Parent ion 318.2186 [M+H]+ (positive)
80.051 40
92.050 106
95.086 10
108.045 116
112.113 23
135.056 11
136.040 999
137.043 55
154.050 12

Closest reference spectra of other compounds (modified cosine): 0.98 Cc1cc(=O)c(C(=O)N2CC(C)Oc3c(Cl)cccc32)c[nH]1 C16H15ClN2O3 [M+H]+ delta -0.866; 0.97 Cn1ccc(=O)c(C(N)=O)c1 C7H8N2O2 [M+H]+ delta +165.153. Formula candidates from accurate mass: C15H28FN3O3 (-0.5 ppm), C11H27N9S (+1.0 ppm), C16H32NO3P (-2.1 ppm), C18H27N3O2 (+3.1 ppm), C13H27F4N3O (+7.2 ppm); 13 CHNOPSFCl formulas within 10 ppm. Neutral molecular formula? C18H27N3O2. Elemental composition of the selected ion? C18H28N3O2+. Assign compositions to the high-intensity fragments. 136.040 C7H6NO2+; 108.045 C6H6NO+; 92.050 C6H6N+; 80.051 C5H6N+. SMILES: CCC1(N2CCCC2)CCN(C(=O)c2cncc(C)c2O)CC1. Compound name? 3-[4-ethyl-4-(pyrrolidin-1-yl)piperidine-1-carbonyl]-5-methylpyridin-4-ol. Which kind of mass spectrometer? Bruker timsTOF Pro 2. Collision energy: 60 eV. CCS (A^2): 172.8.
